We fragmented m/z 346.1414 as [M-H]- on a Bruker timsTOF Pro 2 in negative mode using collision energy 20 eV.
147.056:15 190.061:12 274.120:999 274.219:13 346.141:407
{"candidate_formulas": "C17H21N3O5 (+1.6 ppm), C12H21F4N3O4 (+5.4 ppm), C9H24Cl2FN9 (-8.4 ppm), C13H17N9O3 (+9.3 ppm); 62 CHNOPSFCl formulas within 10 ppm", "formula": "C17H21N3O5", "smiles": "Cn1c(=O)[nH]c2ccc(C(=O)N(CCC(=O)O)CC3CCCO3)cc21"}
